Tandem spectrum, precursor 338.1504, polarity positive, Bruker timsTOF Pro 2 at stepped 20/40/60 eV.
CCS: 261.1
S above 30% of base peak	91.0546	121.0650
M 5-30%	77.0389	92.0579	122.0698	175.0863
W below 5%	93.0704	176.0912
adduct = [M+H]+
candidate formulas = C12H24F4NO3P (+0.4 ppm), C19H19N3O3 (+1.4 ppm), C11H24ClN7OS (-6.0 ppm); 50 CHNOPSFCl formulas within 10 ppm
formula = C19H19N3O3
fragments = 175.0863 C10H11N2O+; 121.0650 C8H9O+; 93.0704 C7H9+; 91.0546 C7H7+; 77.0389 C6H5+
smiles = C(NC(=O)NCc1cc(-c2ccccc2)on1)c1ccccc1OC
